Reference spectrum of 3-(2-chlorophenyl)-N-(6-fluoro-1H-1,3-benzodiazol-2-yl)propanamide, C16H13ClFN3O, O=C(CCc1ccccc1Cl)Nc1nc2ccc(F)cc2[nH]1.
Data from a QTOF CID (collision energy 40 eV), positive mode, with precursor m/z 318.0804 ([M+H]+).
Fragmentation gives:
103.0544,6% / 110.0404,3% / 125.0156,3% / 139.0313,13%
152.0624,100%
